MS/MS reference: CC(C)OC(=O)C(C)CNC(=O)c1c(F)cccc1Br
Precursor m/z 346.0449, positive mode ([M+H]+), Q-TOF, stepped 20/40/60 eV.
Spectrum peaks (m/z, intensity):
94.0220 4 <C6H3F+>, 172.9405 16 <C6H3BrF+>, 200.9352 100 <C7H3BrFO+>, 229.9615 4 <C8H6BrFNO+>, 285.9879 71 <C11H10BrFNO2+>, 303.9990 4 <C11H12BrFNO3+>
Collision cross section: 165.6
